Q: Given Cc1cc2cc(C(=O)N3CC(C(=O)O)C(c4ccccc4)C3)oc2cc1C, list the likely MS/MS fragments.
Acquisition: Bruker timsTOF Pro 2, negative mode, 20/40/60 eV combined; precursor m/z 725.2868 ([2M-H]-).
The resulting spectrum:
# M [5-30%]
117.072 [C9H9-], 145.066 [C10H9O-], 188.072 [C11H10NO2-], 318.152 [C21H20NO2-]
# S [>30%]
362.141 [C22H20NO4-]
Collision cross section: 266.2
